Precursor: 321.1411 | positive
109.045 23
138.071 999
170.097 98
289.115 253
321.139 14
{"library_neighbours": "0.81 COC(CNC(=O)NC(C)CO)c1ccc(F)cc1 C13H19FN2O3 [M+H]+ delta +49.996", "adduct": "[M+H]+", "neutral_mass": "320.1336", "formula": "C17H18F2N2O2", "smiles": "COC(CNC(=O)NCc1ccc(F)cc1)c1cccc(F)c1", "instrument": "Orbitrap ID-X", "collision_energy": "20% (normalized)"}
